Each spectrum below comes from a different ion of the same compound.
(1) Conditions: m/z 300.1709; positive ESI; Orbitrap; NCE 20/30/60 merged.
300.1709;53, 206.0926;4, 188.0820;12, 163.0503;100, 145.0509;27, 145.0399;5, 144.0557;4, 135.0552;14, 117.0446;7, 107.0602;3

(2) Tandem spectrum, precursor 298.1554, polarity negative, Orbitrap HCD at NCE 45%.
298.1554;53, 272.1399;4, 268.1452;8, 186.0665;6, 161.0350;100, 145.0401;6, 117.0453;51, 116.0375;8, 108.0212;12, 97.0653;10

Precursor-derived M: 299.1636 from 300.1709 as [M+H]+, 299.1627 from 298.1554 as [M-H]-.
1. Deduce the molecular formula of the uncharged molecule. C17H21N3O2
2. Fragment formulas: from the [M-H]- precursor, 268.1452 C16H18N3O-, 186.0665 C10H8N3O-, 117.0453 C7H5N2-, 116.0375 C7H4N2-, 97.0653 C6H9O-
3. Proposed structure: O=C(c1cccc2[nH]cnc12)N1CCOCC2(CCCC2)C1
